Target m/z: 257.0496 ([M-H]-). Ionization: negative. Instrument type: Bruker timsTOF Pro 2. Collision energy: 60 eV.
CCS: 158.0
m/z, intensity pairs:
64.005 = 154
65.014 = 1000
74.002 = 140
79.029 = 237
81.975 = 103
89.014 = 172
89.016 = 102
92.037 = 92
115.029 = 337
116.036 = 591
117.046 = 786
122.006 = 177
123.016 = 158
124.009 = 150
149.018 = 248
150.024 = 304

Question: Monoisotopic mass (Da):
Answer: 258.0575
Question: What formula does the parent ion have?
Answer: C12H9N4OS-
Question: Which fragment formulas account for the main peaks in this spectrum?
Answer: 149.018 C7H5N2S-; 123.016 C6H5NS-; 122.006 C6H4NS-; 89.014 C5HN2-; 79.029 C4H3N2-
Question: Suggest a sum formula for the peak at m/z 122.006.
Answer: C6H4NS-
Question: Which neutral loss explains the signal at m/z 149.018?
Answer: C5H4N2O
Question: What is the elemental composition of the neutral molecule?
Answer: C12H10N4OS
Question: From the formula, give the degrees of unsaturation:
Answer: 10
Question: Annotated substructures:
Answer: amide, nitrile, thiophene
Question: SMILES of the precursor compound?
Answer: c1(C)sc(NC(=O)c2cnccn2)c(C#N)c1C
